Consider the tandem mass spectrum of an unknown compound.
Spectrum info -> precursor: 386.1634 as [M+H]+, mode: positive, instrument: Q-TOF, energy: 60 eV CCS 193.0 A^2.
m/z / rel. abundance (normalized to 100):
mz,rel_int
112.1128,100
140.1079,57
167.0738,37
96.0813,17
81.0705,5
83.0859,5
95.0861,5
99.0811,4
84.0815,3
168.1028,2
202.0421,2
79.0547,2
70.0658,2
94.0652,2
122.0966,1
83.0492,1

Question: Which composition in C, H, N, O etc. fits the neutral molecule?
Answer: C21H24ClN3O2
Question: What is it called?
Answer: N-[(3-chlorophenyl)(pyridin-2-yl)methyl]-2-(2-oxoazocan-1-yl)acetamide
Question: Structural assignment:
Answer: O=C(CN1CCCCCCC1=O)NC(c1cccc(Cl)c1)c1ccccn1
